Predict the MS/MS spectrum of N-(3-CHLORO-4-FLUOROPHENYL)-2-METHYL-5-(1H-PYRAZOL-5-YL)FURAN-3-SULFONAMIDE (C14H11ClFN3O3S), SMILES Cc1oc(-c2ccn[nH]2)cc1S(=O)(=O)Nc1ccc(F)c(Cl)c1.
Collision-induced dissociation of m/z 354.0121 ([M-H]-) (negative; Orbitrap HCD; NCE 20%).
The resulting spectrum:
# mz,RelativeIntensity (%)
144.002,9
207.963,4
354.012,100
